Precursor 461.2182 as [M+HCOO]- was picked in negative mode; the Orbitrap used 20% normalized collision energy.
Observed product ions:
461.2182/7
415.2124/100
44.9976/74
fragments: 415.2124 C24H31O6-
formula: C24H32O6
smiles: CC12CCC(O)CC1CCC1C2C(=O)C(O)C2(C)C(c3ccc(=O)oc3)CCC12O
reported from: Bufo gargarizans, Bufo bufo
